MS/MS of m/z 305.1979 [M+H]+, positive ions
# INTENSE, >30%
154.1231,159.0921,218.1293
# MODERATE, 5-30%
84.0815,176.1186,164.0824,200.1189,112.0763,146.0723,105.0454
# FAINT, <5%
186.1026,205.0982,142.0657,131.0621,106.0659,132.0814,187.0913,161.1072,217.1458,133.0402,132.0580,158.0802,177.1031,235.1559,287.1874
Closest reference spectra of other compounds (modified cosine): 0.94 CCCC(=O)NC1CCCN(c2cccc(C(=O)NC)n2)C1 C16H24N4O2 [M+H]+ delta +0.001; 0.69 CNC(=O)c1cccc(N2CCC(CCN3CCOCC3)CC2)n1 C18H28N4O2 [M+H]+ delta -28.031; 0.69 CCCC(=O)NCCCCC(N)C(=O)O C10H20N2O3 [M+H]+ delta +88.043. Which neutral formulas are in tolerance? C13H25FN4O3 (-1.5 ppm), C16H24N4O2 (+2.3 ppm), C13H28N4O2S (-8.8 ppm); 12 CHNOPSFCl formulas within 10 ppm. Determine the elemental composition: C16H24N4O2. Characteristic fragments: 84.0815 = tetrahydropyridinium (piperidine type). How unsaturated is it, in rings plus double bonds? 7. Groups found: amide, pyridine, piperidine. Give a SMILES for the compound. CNC(=O)c1cccc(N2CCCC(NC(=O)C(C)C)C2)n1. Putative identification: N-methyl-6-[3-(2-methylpropanamido)piperidin-1-yl]pyridine-2-carboxamide. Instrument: Bruker timsTOF Pro 2. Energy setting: 40 eV. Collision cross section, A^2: 173.8.
